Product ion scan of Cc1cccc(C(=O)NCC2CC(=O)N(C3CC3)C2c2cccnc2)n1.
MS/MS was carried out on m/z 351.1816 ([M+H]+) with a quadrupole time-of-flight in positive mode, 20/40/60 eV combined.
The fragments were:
mz	height	label
92.050	70	C6H6N+
110.061	3	C6H8NO+
117.058	3	C8H7N+
118.066	10	C8H8N+
119.073	4	C8H9N+
120.045	24	C7H6NO+
130.066	7	C9H8N+
146.061	3	C9H8NO+
149.072	44	C8H9N2O+
158.061	4	C10H8NO+
203.119	23	C12H15N2O+
215.119	2	C13H15N2O+
294.124	9	C17H16N3O2+
333.172	12	C20H21N4O+
351.182	100	C20H23N4O2+
